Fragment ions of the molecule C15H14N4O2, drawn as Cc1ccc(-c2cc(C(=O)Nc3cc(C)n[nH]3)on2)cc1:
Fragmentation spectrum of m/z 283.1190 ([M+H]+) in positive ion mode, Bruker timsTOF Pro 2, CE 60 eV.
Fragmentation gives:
91.0550 | 999; 130.0660 | 255; 77.0391 | 183; 103.0548 | 180; 65.0392 | 145; 124.0509 | 93; 98.0719 | 51
Ion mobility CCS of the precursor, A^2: 173.5
